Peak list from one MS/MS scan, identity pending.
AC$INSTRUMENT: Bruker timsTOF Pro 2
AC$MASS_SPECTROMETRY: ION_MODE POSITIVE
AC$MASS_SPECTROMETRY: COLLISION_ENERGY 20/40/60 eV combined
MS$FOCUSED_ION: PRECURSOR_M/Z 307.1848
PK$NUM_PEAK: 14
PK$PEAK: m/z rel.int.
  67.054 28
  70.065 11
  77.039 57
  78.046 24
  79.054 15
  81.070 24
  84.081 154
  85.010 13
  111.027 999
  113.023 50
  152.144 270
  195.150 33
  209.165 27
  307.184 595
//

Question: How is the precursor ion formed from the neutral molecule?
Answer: [M+H]+
Question: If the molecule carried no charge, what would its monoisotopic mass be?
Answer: 306.1766
Question: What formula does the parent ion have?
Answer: C17H27N2OS+
Question: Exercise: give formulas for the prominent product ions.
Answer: 195.150 C11H19N2O+; 152.144 C10H18N+; 111.027 C6H7S+; 84.081 C5H10N+; 77.039 C6H5+
Question: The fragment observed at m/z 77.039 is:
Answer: C6H5+
Question: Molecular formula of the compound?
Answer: C17H26N2OS
Question: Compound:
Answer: 2-(2-cyclopentylpyrrolidin-1-yl)-N-[(3-methylthiophen-2-yl)methyl]acetamide
Question: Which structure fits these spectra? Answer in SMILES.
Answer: N1(CC(=O)NCc2sccc2C)CCCC1C1CCCC1
